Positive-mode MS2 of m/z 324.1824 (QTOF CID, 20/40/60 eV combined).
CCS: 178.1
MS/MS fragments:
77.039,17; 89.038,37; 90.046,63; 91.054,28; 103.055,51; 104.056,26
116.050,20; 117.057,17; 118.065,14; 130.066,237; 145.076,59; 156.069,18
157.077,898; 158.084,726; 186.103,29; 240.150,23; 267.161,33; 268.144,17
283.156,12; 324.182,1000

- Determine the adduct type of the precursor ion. [M+H]+
- What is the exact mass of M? 323.1746
- Assign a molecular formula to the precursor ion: C18H22N5O+
- Exercise: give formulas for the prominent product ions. 158.084 C10H10N2+; 157.077 C10H9N2+; 145.076 C9H9N2+; 130.066 C9H8N+; 90.046 C7H6+
- Annotate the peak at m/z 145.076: C9H9N2+
- Fragment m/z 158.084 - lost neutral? C8H12N3O
- Can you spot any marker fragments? 91.054 = benzyl/tropylium
- Neutral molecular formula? C18H21N5O
- How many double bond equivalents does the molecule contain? 11
- Which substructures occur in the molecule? tertiary amine; benzene ring; piperidine; imidazole
- Deduced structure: Cc1noc(C2CCCN(Cc3ccc(-n4ccnc4)cc3)C2)n1
